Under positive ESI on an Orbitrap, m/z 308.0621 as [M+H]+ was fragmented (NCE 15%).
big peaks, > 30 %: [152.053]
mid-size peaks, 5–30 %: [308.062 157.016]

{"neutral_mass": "307.0546", "candidate_formulas": "C14H14ClN3OS (+0.7 ppm), C8H15F2NO7S (+3.6 ppm), C12H13N5OS2 (-4.3 ppm); 31 CHNOPSFCl formulas within 5 ppm", "formula": "C14H14ClN3OS", "fragments": "157.016 C6H6ClN2O+, 152.053 C8H10NS+", "smiles": "O=C(NC1(c2nccs2)CCCC1)c1ncccc1Cl"}
